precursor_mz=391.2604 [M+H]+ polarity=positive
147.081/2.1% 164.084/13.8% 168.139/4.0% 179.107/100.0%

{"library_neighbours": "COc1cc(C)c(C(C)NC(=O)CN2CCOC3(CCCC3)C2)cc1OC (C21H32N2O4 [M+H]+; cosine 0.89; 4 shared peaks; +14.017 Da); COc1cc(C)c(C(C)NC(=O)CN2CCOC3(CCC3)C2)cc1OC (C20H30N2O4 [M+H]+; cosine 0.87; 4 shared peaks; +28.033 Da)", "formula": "C22H34N2O4", "fragments": "179.107 C11H15O2+; 168.139 C10H18NO+; 164.084 C10H12O2+", "groups": "amide, methoxy, tertiary amine, benzene ring, morpholine", "name": "N-[1-(4,5-dimethoxy-2-methylphenyl)ethyl]-2-{1-oxa-4-azaspiro[5.5]undecan-4-yl}acetamide", "smiles": "C(C)(NC(=O)CN1CCOC2(CCCCC2)C1)c1cc(OC)c(OC)cc1C", "instrument": "Bruker timsTOF Pro 2", "collision_energy": "40 eV", "ccs": "198.3"}
